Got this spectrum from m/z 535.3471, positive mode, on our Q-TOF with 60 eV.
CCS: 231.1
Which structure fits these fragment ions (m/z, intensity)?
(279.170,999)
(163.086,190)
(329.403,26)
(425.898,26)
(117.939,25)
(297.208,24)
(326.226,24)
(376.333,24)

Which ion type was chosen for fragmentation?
[2M+Na]+
So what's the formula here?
C13H24N2O3
Assign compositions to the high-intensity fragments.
163.086 C9H11N2O+
Detected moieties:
urea, piperidine
Give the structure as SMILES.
CC(C)N(C)C(=O)N1CCC2(CC1)COCCO2
Common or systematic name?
N-methyl-N-(propan-2-yl)-1,4-dioxa-9-azaspiro[5.5]undecane-9-carboxamide
